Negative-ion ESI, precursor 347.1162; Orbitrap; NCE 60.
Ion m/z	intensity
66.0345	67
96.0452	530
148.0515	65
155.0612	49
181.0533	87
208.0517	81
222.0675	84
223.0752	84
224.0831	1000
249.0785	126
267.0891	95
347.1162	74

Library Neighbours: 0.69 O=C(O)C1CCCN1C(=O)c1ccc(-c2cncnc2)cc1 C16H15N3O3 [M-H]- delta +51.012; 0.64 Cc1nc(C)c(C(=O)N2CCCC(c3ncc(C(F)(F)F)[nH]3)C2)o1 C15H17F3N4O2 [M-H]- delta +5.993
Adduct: [M-H]-
Candidate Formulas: C9H25N4O6PS (+0.7 ppm), C13H21ClF4N2O2 (+2.0 ppm), C10H21N8O2PS (-3.2 ppm), C19H16N4O3 (+3.6 ppm), C17H13FN8 (-3.6 ppm); 45 CHNOPSFCl formulas within 5 ppm
Formula: C19H16N4O3
Smiles: Cc1nn(-c2ccccc2)c2[nH]cc(C(=O)NCc3ccco3)c(=O)c12
